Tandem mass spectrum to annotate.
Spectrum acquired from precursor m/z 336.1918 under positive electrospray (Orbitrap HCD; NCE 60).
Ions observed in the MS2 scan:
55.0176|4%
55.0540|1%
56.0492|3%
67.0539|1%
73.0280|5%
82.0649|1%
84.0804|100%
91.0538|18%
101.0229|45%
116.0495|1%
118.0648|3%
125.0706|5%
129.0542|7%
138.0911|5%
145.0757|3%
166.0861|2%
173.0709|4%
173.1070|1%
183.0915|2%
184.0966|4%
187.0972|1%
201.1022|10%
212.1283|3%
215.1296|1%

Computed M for [M+H]+: 336.1918 - 1.0073 = 335.1845
Accurate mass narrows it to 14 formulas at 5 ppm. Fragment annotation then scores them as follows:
C17H25N3O4 +0.1 ppm, 98%
C15H27F2N3OS +0.7 ppm, 86%
C11H26N7O3P +3.1 ppm, 95%
C10H22FN9O3 +4.7 ppm, 95%
Best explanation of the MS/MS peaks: C17H25N3O4 (+0.1 ppm, RDBE 7).
My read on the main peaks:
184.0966 C9H14NO3+, loss of C8H12N2O
173.0709 C10H9N2O+, loss of C7H17NO3
138.0911 C8H12NO+, loss of C9H14N2O3
129.0542 C6H9O3+, loss of C11H17N3O
125.0706 C6H9N2O+, loss of C11H17NO3
101.0229 C4H5O3+, loss of C13H21N3O
84.0804 C5H10N+, loss of C12H16N2O4; tetrahydropyridinium (piperidine type)
73.0280 C3H5O2+, loss of C14H21N3O2
55.0176 C3H3O+, loss of C14H23N3O3
These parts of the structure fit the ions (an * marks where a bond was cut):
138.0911 *CCC(=O)N1CCCC(*)C1
129.0542 *C(=O)CCC(=O)OCC
125.0706 *Oc1nc(C)cc(C)n1
101.0229 *OC(=O)CCC(*)=O
Result: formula C17H25N3O4, SMILES CCOC(=O)CCC(=O)N1CCCC(Oc2nc(C)cc(C)n2)C1
